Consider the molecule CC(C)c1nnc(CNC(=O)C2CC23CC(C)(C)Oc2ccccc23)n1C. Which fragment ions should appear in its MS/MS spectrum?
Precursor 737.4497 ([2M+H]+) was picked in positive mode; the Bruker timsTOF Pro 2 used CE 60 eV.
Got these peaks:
dominant (above 30% of base peak)	155.130, 369.228
intermediate (5-30%)	138.103, 108.080, 179.094, 216.112
